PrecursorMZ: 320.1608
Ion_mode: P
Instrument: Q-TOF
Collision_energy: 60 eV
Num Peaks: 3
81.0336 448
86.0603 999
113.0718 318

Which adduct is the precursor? [M+H]+. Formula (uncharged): C16H21N3O4. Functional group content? amide, morpholine, furan. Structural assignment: c1(C(C)C)nnc(C2COCCN2C(=O)CCc2ccco2)o1.
